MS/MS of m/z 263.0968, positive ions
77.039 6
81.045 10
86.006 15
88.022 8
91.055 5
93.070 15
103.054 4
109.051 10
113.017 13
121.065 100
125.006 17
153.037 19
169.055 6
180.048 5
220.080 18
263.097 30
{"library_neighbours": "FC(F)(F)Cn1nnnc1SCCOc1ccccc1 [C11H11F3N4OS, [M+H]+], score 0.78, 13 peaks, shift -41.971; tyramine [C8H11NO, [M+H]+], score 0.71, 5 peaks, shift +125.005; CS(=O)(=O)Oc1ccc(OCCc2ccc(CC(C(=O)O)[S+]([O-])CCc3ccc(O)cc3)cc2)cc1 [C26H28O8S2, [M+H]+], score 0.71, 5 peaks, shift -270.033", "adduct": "[M+H]+", "formula": "C12H14N4OS", "diagnostic_ions": "77.039 = phenyl", "groups": "thioether, benzene ring", "smiles": "c1ccc(OCCSc2nnnn2C2CC2)cc1", "instrument": "Bruker timsTOF Pro 2", "collision_energy": "20 eV", "ccs": "157.2"}
